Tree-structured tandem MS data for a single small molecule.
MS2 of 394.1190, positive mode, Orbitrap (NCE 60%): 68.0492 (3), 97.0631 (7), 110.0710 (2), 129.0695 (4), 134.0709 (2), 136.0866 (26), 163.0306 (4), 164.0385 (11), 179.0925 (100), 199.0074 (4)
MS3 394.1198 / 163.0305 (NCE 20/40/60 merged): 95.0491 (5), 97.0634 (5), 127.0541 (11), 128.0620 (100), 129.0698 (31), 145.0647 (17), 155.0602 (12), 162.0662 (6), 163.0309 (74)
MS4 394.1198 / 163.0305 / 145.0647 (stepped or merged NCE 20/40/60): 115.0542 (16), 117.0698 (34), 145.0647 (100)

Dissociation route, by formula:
C18H22Cl2N5O+, minus C8H14ClN5O gives C10H8Cl+
Adduct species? [M+H]+
Assigned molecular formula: C18H21Cl2N5O
Assigned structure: N(C(=O)N1CCCC1c1ccc(Cl)c(Cl)c1)C1CCc2nc(C)nn2C1
